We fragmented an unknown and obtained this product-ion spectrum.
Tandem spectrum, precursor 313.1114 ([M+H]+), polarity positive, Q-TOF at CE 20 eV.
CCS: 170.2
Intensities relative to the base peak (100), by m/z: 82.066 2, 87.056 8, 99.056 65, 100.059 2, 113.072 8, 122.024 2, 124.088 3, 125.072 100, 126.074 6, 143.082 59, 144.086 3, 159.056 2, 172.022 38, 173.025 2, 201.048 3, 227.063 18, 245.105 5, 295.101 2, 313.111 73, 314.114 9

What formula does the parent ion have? C13H15F2N4O3+. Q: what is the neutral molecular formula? C13H14F2N4O3. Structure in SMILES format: O=C(c1ccc(OC(F)F)nc1)N1CC(N2CCNC2=O)C1.
